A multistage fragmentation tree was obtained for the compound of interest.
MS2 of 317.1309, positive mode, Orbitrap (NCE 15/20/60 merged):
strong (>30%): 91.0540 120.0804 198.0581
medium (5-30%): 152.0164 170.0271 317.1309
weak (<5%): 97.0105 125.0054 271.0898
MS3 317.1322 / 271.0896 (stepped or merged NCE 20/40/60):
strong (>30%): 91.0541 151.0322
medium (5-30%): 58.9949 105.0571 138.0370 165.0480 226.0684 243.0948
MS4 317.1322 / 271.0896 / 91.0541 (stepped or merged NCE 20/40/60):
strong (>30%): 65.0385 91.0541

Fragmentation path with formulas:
C17H21N2O2S+, minus C2H6O gives C15H15N2OS+, minus C8H8N2OS gives C7H7+
ADDUCT: [M+H]+
FORMULA: C17H20N2O2S
CLASS: Organoheterocyclic compounds / Thienopyridines
SMILES: CCOC(=O)c1c(N)sc2c1CCN(Cc1ccccc1)C2
NAME: Tinoridine
